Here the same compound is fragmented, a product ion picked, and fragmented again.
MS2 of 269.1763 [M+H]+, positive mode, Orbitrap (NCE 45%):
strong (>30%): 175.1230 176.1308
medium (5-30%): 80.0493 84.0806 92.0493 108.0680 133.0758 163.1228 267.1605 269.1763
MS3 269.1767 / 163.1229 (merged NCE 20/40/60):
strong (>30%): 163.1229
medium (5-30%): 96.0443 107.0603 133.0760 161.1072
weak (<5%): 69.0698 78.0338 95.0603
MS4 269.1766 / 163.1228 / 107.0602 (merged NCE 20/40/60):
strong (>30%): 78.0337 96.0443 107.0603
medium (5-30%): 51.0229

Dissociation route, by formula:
C16H21N4+, minus C6H6N2 gives C10H15N2+, minus C4H8 gives C6H7N2+
formula: C16H20N4
smiles: N1(c2cc(CNc3ccccn3)ccn2)CCCCC1
